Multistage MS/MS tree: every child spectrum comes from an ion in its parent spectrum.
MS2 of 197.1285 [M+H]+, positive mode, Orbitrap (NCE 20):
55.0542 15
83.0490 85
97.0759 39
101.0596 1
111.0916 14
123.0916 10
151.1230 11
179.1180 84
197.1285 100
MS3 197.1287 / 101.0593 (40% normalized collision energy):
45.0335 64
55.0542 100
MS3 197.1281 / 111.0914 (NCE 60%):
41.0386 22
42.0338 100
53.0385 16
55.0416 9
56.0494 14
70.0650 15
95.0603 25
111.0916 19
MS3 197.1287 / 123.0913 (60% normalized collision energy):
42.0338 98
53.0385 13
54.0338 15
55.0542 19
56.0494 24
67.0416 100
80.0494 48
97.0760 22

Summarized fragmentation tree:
C10H17N2O2+, minus C5H8N2 gives C5H9O2+
C10H17N2O2+, minus C4H6O2 gives C6H11N2+
C10H17N2O2+, minus C3H6O2 gives C7H11N2+
Formula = C10H16N2O2
Smiles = Cc1cc(C)n(C(C)C(C)C(=O)O)n1
